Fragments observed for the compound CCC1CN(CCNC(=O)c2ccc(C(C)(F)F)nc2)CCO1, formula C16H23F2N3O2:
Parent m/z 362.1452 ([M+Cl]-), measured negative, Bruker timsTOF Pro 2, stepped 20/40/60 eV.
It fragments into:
  326.1683 999 C16H22F2N3O2-
  142.0469 590 C7H6F2N-
  122.0418 302
  362.1502 73
  134.0384 40
  102.0354 26 C7H4N-
